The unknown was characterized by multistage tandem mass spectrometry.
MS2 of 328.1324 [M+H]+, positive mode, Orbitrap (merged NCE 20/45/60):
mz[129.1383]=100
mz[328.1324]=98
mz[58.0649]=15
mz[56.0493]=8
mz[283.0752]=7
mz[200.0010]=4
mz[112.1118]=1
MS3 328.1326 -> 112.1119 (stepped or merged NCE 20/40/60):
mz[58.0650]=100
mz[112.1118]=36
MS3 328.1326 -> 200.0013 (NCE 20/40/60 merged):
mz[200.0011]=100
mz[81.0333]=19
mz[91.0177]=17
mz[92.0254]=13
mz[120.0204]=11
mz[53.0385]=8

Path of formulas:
C14H22N3O4S+ -(C7H16N2)-> C7H6NO4S+
- Which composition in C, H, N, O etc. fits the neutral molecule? C14H21N3O4S
- Putative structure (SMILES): COc1ccc(S(N)(=O)=O)cc1C(=O)NC1CCN(C)CC1
